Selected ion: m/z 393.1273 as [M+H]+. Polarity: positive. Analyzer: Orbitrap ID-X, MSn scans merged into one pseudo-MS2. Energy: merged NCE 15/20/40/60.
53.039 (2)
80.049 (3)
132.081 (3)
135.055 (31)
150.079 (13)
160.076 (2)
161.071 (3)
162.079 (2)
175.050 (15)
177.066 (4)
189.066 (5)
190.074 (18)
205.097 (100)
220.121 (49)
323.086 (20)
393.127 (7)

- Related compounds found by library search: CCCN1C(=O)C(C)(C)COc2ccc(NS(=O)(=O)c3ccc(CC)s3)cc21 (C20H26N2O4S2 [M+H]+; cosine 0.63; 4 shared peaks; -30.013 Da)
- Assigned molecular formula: C19H21FN2O4S
- Annotated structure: Cc1cc(F)ccc1S(=O)(=O)Nc1ccc2c(c1)N(C)C(=O)C(C)(C)CO2
